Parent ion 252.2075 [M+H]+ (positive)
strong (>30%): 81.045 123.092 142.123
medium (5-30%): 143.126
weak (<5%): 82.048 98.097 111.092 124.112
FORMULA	C14H25N3O
FRAGMENTS	142.123 C8H16NO+, 124.112 C8H14N+, 123.092 C7H11N2+, 111.092 C6H11N2+, 81.045 C4H5N2+
GROUPS	alcohol, tertiary amine, piperidine, imidazole
NAME	1-(1-{[1-(propan-2-yl)-1H-imidazol-2-yl]methyl}piperidin-3-yl)ethan-1-ol
SMILES	CC(O)C1CCCN(Cc2nccn2C(C)C)C1
INSTRUMENT	Bruker timsTOF Pro 2
COLLISION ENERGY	40 eV
CCS	158.8
